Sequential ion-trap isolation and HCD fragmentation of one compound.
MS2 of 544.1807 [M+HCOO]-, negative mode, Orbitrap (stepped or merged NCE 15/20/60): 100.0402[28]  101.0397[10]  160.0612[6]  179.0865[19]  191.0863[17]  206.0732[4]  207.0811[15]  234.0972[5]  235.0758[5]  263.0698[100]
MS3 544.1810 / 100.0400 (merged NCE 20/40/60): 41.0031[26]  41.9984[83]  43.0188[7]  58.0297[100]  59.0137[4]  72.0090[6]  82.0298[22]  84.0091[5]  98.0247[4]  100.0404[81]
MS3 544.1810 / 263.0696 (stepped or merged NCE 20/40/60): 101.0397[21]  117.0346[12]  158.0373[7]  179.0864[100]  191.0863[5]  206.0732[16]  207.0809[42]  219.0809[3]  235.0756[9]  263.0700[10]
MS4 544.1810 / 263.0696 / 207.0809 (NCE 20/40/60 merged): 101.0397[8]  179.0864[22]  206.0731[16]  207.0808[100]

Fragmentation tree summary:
C27H30NO11-, minus C23H24O9 gives C4H6NO2-
C27H30NO11-, minus C10H19NO8 gives C17H11O3-, minus C2O2 gives C15H11O-
{"formula": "C26H29NO9", "class": "Organic oxygen compounds > Organooxygen compounds > Carbohydrates and carbohydrate conjugates", "smiles": "COCC1OC(OC2OC(=O)C(C(O)c3ccccc3)=C2c2ccccc2)C(NC(C)=O)C(O)C1O"}
